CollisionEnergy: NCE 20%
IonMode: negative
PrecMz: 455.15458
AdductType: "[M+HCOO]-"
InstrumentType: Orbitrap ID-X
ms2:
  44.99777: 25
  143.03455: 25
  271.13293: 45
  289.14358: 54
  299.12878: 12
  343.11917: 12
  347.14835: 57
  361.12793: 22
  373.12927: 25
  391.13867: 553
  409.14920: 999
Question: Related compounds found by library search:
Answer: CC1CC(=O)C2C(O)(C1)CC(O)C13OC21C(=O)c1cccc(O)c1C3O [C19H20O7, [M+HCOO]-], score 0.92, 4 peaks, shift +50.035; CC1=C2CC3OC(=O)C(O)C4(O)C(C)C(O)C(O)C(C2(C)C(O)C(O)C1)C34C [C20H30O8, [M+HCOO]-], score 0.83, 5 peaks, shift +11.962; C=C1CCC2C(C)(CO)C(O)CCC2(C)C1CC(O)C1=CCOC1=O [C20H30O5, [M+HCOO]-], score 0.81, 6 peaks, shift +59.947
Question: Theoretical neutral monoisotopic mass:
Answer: 410.1577
Question: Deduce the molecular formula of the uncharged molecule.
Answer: C20H26O9
Question: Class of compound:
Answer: Lipids and lipid-like molecules > Prenol lipids > Terpene lactones
Question: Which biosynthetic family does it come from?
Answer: Terpenoids > Triterpenoids
Question: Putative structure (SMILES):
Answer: OC1C(O)C2(C)OCC34C(CC5C(C)=CC(=O)C(O)C5(C)C13)OC(=O)C(O)C24O
Question: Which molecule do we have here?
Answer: Bruceine D
Question: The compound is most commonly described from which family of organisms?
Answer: Simaroubaceae
